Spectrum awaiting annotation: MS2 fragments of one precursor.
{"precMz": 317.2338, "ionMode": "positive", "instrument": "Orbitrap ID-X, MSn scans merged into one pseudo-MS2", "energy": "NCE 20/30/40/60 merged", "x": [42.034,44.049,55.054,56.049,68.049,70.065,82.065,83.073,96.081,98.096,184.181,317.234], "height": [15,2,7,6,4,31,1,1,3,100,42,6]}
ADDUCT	[M+H]+
NEUTRAL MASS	316.2263
PRECURSOR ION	C18H29N4O+
FRAGMENTS	184.181 C10H22N3+, 98.096 C6H12N+, 70.065 C4H8N+, 55.054 C4H7+, 42.034 C2H4N+
FORMULA	C18H28N4O
RDBE	7
GROUPS	tertiary amine; urea; benzene ring; piperidine; piperazine
SMILES	CN1CCCC(N2CCN(C(=O)NCc3ccccc3)CC2)C1
